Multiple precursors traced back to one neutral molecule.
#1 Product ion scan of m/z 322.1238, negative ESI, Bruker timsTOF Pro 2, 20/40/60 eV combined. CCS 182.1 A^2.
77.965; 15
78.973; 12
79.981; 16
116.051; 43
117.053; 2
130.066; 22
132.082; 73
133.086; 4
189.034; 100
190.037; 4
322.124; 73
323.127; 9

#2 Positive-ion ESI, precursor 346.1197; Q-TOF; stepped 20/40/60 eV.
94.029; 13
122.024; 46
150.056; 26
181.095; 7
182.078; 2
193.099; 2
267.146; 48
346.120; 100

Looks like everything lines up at 323.1311 from 322.1238 as [M-H]-; 323.1305 from 346.1197 as [M+Na]+ neutral.
Which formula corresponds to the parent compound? C15H21N3O3S
Annotate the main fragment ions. from the [M+Na]+ precursor, 267.146 C15H20N2NaO+; 94.029 C5H4NO+
In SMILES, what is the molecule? CC1Cc2ccccc2N1C(=O)C1CCN(S(N)(=O)=O)CC1
